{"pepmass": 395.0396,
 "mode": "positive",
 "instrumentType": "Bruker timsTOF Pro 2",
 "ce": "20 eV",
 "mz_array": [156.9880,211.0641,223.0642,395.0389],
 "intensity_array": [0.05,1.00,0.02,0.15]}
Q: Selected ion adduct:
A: [M+H]+
Q: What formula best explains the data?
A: C18H16Cl2N2O2S
Q: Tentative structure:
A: O=C(CSc1ccccc1Cl)Nc1cc(N2CCCC2=O)ccc1Cl
